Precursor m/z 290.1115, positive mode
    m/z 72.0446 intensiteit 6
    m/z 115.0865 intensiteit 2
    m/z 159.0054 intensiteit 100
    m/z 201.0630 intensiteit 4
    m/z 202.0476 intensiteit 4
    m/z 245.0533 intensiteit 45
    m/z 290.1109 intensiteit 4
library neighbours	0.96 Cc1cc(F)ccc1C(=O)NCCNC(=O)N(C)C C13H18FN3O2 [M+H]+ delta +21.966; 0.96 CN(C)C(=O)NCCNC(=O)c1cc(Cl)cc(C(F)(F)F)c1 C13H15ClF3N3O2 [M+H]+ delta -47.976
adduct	[M+H]+
neutral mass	289.1038
candidate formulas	C7H20FN5O2S2 (-0.1 ppm), C12H14F3N3O2 (+1.4 ppm), C10H19N5OS2 (+3.9 ppm), C11H20N3O2PS (+9.8 ppm); 28 CHNOPSFCl formulas within 10 ppm
formula	C12H14F3N3O2
fragments	245.0533 C10H8F3N2O2+; 159.0054 C7H2F3O+; 72.0446 C3H6NO+
neutral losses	C2H7N (dimethylamine or ethylamine) to 245.0533
groups	amide; urea; benzene ring; aryl fluoride
smiles	CN(C)C(=O)NCCNC(=O)c1cc(F)c(F)cc1F
instrument	Bruker timsTOF Pro 2
collision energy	20 eV
ccs	161.0
